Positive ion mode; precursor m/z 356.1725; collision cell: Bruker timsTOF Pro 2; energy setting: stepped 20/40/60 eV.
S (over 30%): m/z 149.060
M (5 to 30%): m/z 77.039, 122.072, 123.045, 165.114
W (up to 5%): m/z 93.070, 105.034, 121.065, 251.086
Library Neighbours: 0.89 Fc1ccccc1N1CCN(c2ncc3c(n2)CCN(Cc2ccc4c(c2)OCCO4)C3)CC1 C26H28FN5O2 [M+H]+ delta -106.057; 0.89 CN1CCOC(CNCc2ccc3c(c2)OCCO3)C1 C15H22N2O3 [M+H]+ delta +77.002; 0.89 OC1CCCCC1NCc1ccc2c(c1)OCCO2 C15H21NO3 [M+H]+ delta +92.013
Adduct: [M+H]+
Formula: C18H21N5O3
Precursor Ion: C18H22N5O3+
Diagnostic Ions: 77.039 = phenyl
Rdbe: 11
Smiles: O=C(NCc1ccc2c(c1)OCCO2)N1CCN(c2ncccn2)CC1
